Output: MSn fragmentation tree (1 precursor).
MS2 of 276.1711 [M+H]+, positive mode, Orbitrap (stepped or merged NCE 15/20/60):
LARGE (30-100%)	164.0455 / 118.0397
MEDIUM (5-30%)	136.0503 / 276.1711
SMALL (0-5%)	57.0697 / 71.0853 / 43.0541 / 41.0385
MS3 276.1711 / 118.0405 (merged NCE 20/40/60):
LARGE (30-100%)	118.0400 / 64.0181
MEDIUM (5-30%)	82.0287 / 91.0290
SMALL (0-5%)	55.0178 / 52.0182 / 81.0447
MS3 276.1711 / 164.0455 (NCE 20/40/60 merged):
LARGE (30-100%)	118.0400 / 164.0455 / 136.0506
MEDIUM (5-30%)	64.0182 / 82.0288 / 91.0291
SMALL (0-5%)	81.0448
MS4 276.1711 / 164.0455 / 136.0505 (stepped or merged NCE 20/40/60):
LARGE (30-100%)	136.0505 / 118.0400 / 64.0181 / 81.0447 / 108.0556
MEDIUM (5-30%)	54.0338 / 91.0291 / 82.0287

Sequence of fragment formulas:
C15H22N3O2+, minus C9H18O2 gives C6H4N3+
C15H22N3O2+, minus C8H16 gives C7H6N3O2+, minus CO gives C6H6N3O+
Write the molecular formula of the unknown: C15H21N3O2
Annotated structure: CCCCC(CC)COC(=O)c1ncnc2[nH]ccc12
